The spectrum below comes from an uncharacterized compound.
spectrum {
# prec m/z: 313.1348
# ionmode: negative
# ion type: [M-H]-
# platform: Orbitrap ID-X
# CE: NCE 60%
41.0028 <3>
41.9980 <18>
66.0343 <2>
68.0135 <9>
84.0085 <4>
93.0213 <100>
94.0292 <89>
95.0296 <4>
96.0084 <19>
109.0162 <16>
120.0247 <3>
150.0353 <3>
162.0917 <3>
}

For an [M-H]- ion, the uncharged species has mass 313.1348 + 1.0073 = 314.1421 Da.
Taking C18H19FN2O2 from the 20 candidates at 5 ppm (-3.1 ppm error, RDBE 10).
Working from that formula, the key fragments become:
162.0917 C10H12NO-, loss of C8H6FNO
95.0296 C6H4F-, loss of C12H14N2O2
94.0292 C5H4NO-, loss of C13H14FNO
93.0213 C5H3NO-, loss of C13H15FNO
41.9980 CNO-, loss of C17H18FNO; cyanate
Structural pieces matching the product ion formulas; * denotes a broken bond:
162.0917 *c1ccnc(OC2CCCC2)c1
95.0296 *c1ccc(F)cc1
94.0292 *Oc1cc(*)ccn1
93.0213 *Oc1cc(*)ccn1
Annotation: c1cc(C(=O)NCc2ccc(F)cc2)cc(OC2CCCC2)n1, C18H19FN2O2
